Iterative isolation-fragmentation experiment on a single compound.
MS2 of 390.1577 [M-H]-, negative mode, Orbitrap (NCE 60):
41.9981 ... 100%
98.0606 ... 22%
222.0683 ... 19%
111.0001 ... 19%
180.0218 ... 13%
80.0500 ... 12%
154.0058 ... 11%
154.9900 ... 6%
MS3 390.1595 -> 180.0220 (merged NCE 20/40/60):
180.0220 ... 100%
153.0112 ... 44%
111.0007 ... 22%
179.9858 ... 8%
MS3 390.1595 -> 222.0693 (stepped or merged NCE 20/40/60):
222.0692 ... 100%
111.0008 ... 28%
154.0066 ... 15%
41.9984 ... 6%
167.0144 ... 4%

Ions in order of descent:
C20H25ClN3O3- -(C11H18N2O2)-> C9H7ClNO-
C20H25ClN3O3- -(C8H12N2O2)-> C12H13ClNO-
Formula: C20H26ClN3O3
Smiles: CC(C)N1CC(NC(=O)C2CCCN(C(=O)c3ccc(Cl)cc3)C2)CC1=O
